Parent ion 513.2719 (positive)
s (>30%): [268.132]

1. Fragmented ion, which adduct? [2M+Na]+
2. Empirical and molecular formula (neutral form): C15H19NO2
3. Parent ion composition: C30H38N2NaO4+
4. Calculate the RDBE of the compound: 7
5. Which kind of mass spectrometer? Bruker timsTOF Pro 2
6. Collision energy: 40 eV
7. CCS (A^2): 240.6
